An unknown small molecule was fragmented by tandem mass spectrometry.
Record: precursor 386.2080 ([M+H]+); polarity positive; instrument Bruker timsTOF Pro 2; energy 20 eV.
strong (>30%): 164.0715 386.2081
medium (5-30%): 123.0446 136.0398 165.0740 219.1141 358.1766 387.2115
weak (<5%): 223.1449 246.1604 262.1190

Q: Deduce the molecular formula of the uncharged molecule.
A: C21H27N3O4
Q: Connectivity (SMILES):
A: CCOc1nc(C)ccc1C(=O)N1CCC(NC(=O)c2cc(C)oc2C)CC1
